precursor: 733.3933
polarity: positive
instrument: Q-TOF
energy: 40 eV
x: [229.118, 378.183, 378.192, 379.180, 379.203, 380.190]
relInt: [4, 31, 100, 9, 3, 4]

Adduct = [2M+Na]+
Formula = C19H25N5O2
Precursor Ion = C38H50N10NaO4+
